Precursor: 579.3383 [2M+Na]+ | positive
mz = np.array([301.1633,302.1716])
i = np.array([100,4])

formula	C14H22N4O2
precursor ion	C28H44N8NaO4+
fragments	301.1633 C14H22N4NaO2+
instrument	Bruker timsTOF Pro 2
collision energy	40 eV
ccs	260.9
